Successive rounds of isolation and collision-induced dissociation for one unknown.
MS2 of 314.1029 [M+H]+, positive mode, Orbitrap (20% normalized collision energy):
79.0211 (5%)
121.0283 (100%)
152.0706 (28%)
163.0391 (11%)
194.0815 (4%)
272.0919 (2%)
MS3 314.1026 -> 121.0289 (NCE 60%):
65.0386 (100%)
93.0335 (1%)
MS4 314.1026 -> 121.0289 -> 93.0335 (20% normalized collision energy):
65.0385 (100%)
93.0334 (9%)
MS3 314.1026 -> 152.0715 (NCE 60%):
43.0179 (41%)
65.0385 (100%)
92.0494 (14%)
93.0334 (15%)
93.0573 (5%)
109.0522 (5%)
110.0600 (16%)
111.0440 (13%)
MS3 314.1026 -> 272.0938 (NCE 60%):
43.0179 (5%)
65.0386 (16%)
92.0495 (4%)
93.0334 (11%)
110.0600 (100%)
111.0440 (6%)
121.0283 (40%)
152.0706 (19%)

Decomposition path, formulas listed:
C17H16NO5+ -(C10H11NO3)-> C7H5O2+ -(CO)-> C6H5O+
C17H16NO5+ -(C9H6O3)-> C8H10NO2+
C17H16NO5+ -(C2H2O)-> C15H14NO4+
formula: C17H15NO5
smiles: CC(=O)Nc1ccc(OC2(C)OC(=O)c3ccccc3O2)cc1
name: Parcetasal
